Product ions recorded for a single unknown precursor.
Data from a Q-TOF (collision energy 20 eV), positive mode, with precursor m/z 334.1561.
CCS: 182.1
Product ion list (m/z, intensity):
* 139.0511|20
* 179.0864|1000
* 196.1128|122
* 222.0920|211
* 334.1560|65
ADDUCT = [M+H]+
FRAGMENTS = 222.0920 C15H12NO+; 196.1128 C14H14N+; 179.0864 C14H11+
FORMULA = C20H19N3O2
RDBE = 13
GROUPS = urea; benzene ring
SMILES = Cc1cc(CNC(=O)N2Cc3ccccc3-c3ccccc3C2)no1
